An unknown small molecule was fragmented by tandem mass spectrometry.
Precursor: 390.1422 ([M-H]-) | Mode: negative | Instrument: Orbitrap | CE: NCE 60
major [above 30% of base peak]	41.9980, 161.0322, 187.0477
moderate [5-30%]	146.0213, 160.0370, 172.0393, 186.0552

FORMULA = C20H20F3N3O2
GROUPS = amide; lactam; benzene ring; pyridine; piperazine; trifluoromethyl
SMILES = CCC(C(=O)N1CCN(c2ccnc(C(F)(F)F)c2)C(=O)C1)c1ccccc1
